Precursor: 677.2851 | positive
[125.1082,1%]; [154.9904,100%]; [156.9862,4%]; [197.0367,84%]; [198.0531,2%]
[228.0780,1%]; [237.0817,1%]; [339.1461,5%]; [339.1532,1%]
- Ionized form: [2M+H]+
- Formula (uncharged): C17H23ClN2O3
- Elemental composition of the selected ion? C34H47Cl2N4O6+
- What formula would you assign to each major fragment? 197.0367 C10H10ClO2+; 154.9904 C7H4ClO2+
- Groups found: amide, benzene ring, pyrrolidine, aryl chloride
- Translate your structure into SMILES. c1c(OC(C)C)ccc(C(=O)N2CCC(C)(C(=O)NC)C2)c1Cl
- Instrument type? Bruker timsTOF Pro 2
- CE: 60 eV
- Collision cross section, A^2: 265.6
